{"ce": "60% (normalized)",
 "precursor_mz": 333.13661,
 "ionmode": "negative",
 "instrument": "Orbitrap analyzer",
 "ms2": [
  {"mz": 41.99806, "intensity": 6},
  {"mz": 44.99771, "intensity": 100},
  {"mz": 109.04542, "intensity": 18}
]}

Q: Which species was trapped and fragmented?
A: [M+HCOO]-
Q: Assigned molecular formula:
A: C15H17FN4O
Q: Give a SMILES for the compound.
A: Cc1nc2n(n1)CC(NC(=O)Cc1ccc(F)cc1)CC2
Q: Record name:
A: 2-(4-fluorophenyl)-N-{2-methyl-5H,6H,7H,8H-[1,2,4]triazolo[1,5-a]pyridin-6-yl}acetamide
